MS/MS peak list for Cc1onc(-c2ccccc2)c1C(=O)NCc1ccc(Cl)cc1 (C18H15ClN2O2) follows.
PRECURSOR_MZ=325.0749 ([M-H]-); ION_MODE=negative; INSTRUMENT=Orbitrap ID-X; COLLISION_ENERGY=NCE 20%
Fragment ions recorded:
67.967   4
82.029   15
135.995   22
138.011   9
158.060   100
166.006   40
325.074   95
